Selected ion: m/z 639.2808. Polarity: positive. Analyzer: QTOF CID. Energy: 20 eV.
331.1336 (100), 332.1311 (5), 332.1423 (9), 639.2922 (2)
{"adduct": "[2M+Na]+", "formula": "C15H18F2N4O", "precursor_ion": "C30H36F4N8NaO2+", "rdbe": "8"}
